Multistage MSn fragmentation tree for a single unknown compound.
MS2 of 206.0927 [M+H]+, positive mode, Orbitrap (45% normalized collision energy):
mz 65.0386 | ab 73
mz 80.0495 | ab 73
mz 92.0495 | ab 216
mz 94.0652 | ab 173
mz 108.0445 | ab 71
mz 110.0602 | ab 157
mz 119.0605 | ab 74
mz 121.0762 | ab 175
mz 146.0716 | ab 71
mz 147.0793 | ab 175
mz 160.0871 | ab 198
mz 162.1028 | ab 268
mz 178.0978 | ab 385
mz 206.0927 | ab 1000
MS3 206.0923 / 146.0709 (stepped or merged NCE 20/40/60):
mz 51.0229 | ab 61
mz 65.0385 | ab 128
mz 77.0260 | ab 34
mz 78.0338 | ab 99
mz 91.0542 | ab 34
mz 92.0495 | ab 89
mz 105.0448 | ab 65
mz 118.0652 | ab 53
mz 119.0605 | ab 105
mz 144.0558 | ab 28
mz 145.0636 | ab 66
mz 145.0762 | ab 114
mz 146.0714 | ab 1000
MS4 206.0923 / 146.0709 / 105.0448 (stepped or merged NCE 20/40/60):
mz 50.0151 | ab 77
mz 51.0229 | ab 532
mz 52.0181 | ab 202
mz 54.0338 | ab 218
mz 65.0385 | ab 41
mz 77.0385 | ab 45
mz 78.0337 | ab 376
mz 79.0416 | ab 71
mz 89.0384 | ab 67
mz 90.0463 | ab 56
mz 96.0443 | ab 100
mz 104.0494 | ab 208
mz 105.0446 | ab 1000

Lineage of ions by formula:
C10H12N3O2+, minus C2H4O2 gives C8H8N3+, minus C2H3N gives C6H5N2+
Formula	C10H11N3O2
Smiles	Cc1cc(C(=O)O)c2c(C)nn(C)c2n1
